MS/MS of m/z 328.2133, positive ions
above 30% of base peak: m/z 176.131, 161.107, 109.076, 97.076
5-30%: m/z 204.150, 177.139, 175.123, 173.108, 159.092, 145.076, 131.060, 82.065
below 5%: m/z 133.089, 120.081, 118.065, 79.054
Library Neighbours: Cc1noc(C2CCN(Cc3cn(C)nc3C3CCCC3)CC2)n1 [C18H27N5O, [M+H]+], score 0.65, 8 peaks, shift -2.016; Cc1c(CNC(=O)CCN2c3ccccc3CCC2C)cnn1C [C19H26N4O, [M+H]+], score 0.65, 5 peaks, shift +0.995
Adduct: [M+H]+
Formula: C18H25N5O
Precursor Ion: C18H26N5O+
Rdbe: 9
Smiles: CCN(CC)c1ccc(C=NNC(=O)Cn2nc(C)cc2C)cc1
Instrument: Orbitrap ID-X
Collision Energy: NCE 60
